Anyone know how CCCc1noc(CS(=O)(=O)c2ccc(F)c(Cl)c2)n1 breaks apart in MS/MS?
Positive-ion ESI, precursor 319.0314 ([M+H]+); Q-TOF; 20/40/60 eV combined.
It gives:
LARGE (30-100%): 85.0766; 126.0791; 128.9905; 156.9963; 192.9523
MEDIUM (5-30%): 83.0608; 84.0684; 86.0604; 97.0764; 98.0839; 108.9845; 111.0555; 125.0715; 176.9573; 234.9628; 319.0320
SMALL (0-5%): 68.0500; 74.0155; 93.0137; 141.0661
